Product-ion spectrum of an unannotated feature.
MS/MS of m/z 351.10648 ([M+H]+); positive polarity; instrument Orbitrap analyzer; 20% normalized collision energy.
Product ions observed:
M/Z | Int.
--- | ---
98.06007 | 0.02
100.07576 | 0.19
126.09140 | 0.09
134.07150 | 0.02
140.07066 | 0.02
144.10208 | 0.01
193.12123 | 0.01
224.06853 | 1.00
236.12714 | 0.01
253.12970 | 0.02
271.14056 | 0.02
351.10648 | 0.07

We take [M+H]+, so the intact neutral weighs 351.10648 - 1.0073 = 350.0992 Da.
There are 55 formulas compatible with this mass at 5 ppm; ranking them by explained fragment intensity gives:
C11H19N4O7P +0.2 ppm, 100%
C12H19ClN4O6 -0.3 ppm, 100%
C9H21F2N4O4PS +0.8 ppm, 99%
C8H17F3N6O4S +2.3 ppm, 98%
C11H19FN6O2S2 -0.8 ppm, 97%
No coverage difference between C11H19N4O7P and C12H19ClN4O6 was observed; formula = C11H19N4O7P (+0.2 ppm, RDBE 5).
Formulas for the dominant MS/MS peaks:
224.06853 C7H15NO5P+, loss of C4H5N3O2
126.09140 C7H12NO+, loss of C4H8N3O6P
100.07576 C5H10NO+, loss of C6H10N3O6P; methylene-morpholinium
This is Dextrorotation nimorazole phosphate ester (C11H19N4O7P): Cc1ncc([N+](=O)[O-])n1CC(CN1CCOCC1)OP(=O)(O)O
